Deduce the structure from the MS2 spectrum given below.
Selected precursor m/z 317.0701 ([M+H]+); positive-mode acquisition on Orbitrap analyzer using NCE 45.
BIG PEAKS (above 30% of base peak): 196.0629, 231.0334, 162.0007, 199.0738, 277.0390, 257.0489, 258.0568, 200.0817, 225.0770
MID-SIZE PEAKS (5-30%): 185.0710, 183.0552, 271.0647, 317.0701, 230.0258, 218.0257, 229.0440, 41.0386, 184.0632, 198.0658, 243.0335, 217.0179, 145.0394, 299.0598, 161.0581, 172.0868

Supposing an [M+H]+ ion, M works out to 317.0701 - 1.0073 = 316.0628 Da.
37 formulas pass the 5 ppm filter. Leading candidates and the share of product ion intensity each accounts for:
C14H12N4O3S -0.6 ppm, 98%
C9H13ClN8OS +2.1 ppm, 94%
C7H18ClN6O2PS -3.1 ppm, 84%
In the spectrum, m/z 271.0647 is attributed to C13H11N4OS+ from C14H12N4O3S, which C9H13ClN8OS cannot reproduce.
Formula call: C14H12N4O3S | -0.6 ppm | RDBE 11
Major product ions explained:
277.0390 C11H9N4O3S+, loss of C3H4
271.0647 C13H11N4OS+, loss of formic acid (or H2O + CO) (CH2O2)
257.0489 C12H9N4OS+, loss of acetic acid (C2H4O2)
231.0334 C10H7N4OS+, loss of C4H6O2
225.0770 C12H9N4O+, loss of C2H4O2S
Fragment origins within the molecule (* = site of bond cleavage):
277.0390 *n1c(=O)c2ccccc2n2c(SCC(=O)O)nnc12
271.0647 *CSc1nnc2n(CC=C)c(=O)c3ccccc3n12
257.0489 *Sc1nnc2n(CC=C)c(=O)c3ccccc3n12
225.0770 *c1nnc2n(CC=C)c(=O)c3ccccc3n12
Compound: [(4-allyl-5-oxo-4,5-dihydro[1,2,4]triazolo[4,3-a]quinazolin-1-yl)thio]acetic acid. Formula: C14H12N4O3S. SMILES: C=CCn1c(=O)c2ccccc2n2c(SCC(=O)O)nnc12.
